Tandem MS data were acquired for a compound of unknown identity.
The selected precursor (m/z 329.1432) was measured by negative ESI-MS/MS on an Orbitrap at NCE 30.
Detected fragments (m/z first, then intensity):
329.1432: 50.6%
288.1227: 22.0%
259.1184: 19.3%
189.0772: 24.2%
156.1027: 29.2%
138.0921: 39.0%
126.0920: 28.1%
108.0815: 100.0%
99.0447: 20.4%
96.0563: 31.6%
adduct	[M-H]-
formula	C14H20F2N4O3
smiles	Cn1ncc(NC(=O)N2CCOC(C3CCCO3)C2)c1C(F)F
